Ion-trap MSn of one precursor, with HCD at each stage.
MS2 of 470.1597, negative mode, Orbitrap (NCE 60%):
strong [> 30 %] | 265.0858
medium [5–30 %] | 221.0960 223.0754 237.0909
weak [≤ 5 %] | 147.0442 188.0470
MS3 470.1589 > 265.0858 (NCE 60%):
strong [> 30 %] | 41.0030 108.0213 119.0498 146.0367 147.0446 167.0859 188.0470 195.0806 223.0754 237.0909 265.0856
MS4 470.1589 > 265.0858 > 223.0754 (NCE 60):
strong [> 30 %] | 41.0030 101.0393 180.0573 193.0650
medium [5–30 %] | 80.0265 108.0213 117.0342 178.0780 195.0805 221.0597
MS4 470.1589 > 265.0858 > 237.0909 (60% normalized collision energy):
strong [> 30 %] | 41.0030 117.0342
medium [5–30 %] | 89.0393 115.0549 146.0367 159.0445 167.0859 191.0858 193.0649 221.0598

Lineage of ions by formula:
C28H24NO6- -(C11H11NO3)-> C17H13O3- -(C2H2O)-> C15H11O2-
C28H24NO6- -(C11H11NO3)-> C17H13O3- -(CO)-> C16H13O2-
adduct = [M-H]-
formula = C28H25NO6
smiles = Cc1c(Cc2ccccc2)c(=O)oc2cc(OCC(=O)NC(Cc3ccccc3)C(=O)O)ccc12
